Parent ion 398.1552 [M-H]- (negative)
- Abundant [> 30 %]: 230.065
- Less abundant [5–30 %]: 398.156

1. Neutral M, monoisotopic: 399.1628
2. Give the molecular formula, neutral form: C18H26FN3O4S
3. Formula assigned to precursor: C18H25FN3O4S-
4. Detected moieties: amide, sulfonamide, benzene ring, pyrrolidine, aryl fluoride
5. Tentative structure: CCN(CC)S(=O)(=O)c1ccc(F)c(C(=O)NCCC(=O)N2CCCC2)c1
6. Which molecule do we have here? 5-(diethylsulfamoyl)-2-fluoro-N-[3-oxo-3-(pyrrolidin-1-yl)propyl]benzamide
7. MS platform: Bruker timsTOF Pro 2
8. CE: 20 eV
9. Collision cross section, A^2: 195.3
